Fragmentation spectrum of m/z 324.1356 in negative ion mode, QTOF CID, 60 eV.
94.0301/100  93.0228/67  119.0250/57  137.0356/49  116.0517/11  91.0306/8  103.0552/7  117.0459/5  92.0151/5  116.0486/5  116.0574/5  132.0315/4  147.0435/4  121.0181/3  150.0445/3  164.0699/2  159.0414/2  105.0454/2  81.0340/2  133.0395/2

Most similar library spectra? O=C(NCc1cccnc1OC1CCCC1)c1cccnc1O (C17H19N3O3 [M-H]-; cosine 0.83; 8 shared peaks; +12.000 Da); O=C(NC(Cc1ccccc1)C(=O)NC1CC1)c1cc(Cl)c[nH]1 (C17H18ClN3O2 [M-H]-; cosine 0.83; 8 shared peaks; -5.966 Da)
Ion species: [M-H]-
Suggest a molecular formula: C18H19N3O3
Report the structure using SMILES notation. O=C(NC(Cc1ccccc1)C(=O)NC1CC1)c1cccnc1O
